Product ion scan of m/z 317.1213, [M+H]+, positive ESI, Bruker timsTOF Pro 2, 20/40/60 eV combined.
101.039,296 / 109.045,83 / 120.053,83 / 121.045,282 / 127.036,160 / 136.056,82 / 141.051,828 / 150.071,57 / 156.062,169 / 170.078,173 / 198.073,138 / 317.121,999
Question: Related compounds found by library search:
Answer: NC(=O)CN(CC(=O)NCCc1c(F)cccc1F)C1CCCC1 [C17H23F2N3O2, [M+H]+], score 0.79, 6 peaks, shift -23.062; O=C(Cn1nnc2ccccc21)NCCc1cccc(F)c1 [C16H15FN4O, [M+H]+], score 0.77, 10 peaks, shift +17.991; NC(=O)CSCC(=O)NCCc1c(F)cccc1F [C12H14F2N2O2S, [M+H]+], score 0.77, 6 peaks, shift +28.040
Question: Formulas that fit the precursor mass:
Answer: C11H26ClN2O2PS (-0.3 ppm), C16H14F2N4O (+1.4 ppm), C12H21N4O2PS (+5.5 ppm), C12H20ClF3N2O2 (-8.0 ppm), C11H25O6PS (+9.7 ppm); 57 CHNOPSFCl formulas within 10 ppm
Question: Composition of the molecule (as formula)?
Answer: C16H14F2N4O
Question: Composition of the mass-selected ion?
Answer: C16H15F2N4O+
Question: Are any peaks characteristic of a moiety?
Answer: 109.045 = fluorobenzyl
Question: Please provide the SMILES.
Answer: O=C(Cn1nnc2ccccc21)NCCc1c(F)cccc1F
